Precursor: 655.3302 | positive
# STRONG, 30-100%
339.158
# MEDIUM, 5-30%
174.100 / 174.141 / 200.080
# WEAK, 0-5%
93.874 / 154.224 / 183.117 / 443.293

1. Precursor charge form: [2M+Na]+
2. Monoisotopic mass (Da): 316.1699
3. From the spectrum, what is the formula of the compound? C17H21FN4O
4. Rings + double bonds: 9
5. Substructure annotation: urea; benzene ring; pyridine; aryl fluoride
6. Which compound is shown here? 3-{[2-(dimethylamino)pyridin-3-yl]methyl}-1-[1-(4-fluorophenyl)ethyl]urea
7. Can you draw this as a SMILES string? CC(NC(=O)NCc1cccnc1N(C)C)c1ccc(F)cc1
8. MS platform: Bruker timsTOF Pro 2
9. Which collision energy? 40 eV
10. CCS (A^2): 247.0
